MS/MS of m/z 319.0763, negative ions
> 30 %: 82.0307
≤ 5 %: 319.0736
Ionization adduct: [M-H]-
How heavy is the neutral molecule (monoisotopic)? 320.0831
Determine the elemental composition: C15H16N2O4S
Can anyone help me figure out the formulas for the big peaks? 82.0307 C4H4NO-
Deduced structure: CSc1ccc(C(CC(=O)O)NC(=O)c2cc(C)on2)cc1
Common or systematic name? 3-[(5-methyl-1,2-oxazol-3-yl)formamido]-3-[4-(methylsulfanyl)phenyl]propanoic acid
Which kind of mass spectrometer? Bruker timsTOF Pro 2
CE: 20 eV
CCS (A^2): 183.0
